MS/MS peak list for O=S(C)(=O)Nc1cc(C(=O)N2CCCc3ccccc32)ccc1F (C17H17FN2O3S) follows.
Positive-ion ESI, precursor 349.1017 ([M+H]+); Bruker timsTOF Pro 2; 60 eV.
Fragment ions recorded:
269.1095; 11 C16H14FN2O+
241.0779; 19 C14H10FN2O+
216.0128; 7 C8H7FNO3S+
213.0828; 7 C13H10FN2+
137.0275; 100
126.0352; 9
109.0326; 77
82.0216; 8
